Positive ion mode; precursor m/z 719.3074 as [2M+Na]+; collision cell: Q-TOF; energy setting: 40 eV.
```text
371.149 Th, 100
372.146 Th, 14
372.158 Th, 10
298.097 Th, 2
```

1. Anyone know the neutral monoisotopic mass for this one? 348.1586
2. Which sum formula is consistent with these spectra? C20H20N4O2
3. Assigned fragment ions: 371.149 C20H20N4NaO2+
4. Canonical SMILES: CN(Cc1cccc(C(N)=O)c1)C(=O)C(c1ccccc1)n1cccn1
5. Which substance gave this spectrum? 3-{[N-methyl-2-phenyl-2-(1H-pyrazol-1-yl)acetamido]methyl}benzamide
